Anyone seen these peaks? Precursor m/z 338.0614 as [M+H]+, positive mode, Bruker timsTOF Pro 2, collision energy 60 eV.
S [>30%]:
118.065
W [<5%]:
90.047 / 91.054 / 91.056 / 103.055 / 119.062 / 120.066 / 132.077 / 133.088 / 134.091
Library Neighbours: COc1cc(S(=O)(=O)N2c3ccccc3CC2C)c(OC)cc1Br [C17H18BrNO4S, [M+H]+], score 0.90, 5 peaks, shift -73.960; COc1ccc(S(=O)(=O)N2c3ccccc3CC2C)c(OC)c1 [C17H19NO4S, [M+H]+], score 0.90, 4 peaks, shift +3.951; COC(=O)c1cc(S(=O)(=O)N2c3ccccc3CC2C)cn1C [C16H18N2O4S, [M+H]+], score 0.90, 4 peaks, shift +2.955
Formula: C16H16ClNO3S
Smiles: COc1cc(S(=O)(=O)N2c3ccccc3CC2C)ccc1Cl
